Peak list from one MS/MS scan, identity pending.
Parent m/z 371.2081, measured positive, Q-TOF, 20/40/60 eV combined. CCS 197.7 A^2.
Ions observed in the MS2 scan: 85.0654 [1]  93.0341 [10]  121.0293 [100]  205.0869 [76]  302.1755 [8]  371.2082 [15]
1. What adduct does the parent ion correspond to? [M+H]+
2. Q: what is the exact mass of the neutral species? 370.2005
3. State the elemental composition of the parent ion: C20H27N4O3+
4. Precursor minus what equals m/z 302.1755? C2H3N3
5. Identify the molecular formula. C20H26N4O3
6. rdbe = 10
7. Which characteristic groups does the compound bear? amide; benzene ring; piperidine
8. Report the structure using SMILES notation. O=C(c1ccc(OC2CCOCC2)cc1)N1CCCC(Cn2ccnn2)C1
9. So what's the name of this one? 1-[4-(oxan-4-yloxy)benzoyl]-3-[(1H-1,2,3-triazol-1-yl)methyl]piperidine
